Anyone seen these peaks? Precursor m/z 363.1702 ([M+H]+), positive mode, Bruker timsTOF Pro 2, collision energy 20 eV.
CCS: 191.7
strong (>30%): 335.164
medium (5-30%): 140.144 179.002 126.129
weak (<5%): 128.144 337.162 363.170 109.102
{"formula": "C17H23ClN6O", "fragments": "140.144 C9H18N+; 126.129 C8H16N+", "name": "2-chloro-4-(1H-1,2,3,4-tetrazol-1-yl)-N-[(1,3,3-trimethylpiperidin-2-yl)methyl]benzamide", "smiles": "CN1CCCC(C)(C)C1CNC(=O)c1ccc(-n2cnnn2)cc1Cl"}
